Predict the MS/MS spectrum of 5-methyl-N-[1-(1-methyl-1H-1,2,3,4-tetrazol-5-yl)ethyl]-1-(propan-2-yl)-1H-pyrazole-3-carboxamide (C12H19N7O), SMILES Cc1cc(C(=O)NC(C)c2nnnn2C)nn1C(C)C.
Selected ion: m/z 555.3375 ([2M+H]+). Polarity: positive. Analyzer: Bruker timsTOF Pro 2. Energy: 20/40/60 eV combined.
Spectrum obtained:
109.039=135 111.068=32 151.087=729 194.129=174 278.173=1000
CCS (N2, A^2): 218.7
